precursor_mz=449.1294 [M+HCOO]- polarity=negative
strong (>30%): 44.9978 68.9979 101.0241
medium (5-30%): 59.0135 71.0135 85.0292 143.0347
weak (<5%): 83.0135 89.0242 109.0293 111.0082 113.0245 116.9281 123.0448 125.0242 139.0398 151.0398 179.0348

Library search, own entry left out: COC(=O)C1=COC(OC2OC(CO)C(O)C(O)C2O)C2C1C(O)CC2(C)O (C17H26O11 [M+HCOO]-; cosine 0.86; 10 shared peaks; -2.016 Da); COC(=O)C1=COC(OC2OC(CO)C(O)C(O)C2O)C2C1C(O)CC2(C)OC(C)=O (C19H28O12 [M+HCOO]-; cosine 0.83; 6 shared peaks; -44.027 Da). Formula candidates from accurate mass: C17H24O11 (-1.6 ppm), C12H18F2N10O2S (+2.2 ppm), C15H23F3O9 (+4.4 ppm); 84 CHNOPSFCl formulas within 5 ppm. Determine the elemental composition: C17H24O11. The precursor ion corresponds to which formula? C18H25O13-. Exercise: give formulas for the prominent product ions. 143.0347 C6H7O4-, 101.0241 C4H5O3-, 85.0292 C4H5O2-, 83.0135 C4H3O2-, 71.0135 C3H3O2-, 68.9979 C3HO2-, 59.0135 C2H3O2-, 44.9978 CHO2-. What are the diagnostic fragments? 59.0135 = acetate or sugar cross-ring ion. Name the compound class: Prenol lipids / Terpene glycosides. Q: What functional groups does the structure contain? ester; alcohol; methoxy; glycoside. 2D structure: COC(=O)C1=COC(OC2OC(CO)C(O)C(O)C2O)C2C(CO)=CCC12O. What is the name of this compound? Theviridoside. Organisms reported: Thevetia peruviana, Recordia reitzii, Lantana camara, among others. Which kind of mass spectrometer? Orbitrap ID-X. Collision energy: 60% (normalized).
